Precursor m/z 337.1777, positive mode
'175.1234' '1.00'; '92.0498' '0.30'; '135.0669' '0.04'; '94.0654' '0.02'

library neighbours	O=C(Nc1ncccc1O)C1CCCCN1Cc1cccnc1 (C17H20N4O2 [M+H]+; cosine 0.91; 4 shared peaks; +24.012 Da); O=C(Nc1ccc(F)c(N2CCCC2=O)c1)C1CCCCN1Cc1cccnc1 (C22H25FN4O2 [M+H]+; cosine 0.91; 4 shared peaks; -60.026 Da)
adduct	[M+H]+
formula	C18H20N6O
fragments	175.1234 C11H15N2+; 135.0669 C6H7N4+; 92.0498 C6H6N+
groups	amide, tertiary amine, pyridine, piperidine, pyrazole, pyrimidine
smiles	N1(Cc2cccnc2)CCCCC1C(=O)Nc1ccnc2ccnn12
name	N-{pyrazolo[1,5-a]pyrimidin-7-yl}-1-[(pyridin-3-yl)methyl]piperidine-2-carboxamide
instrument	Bruker timsTOF Pro 2
collision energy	40 eV
ccs	251.3
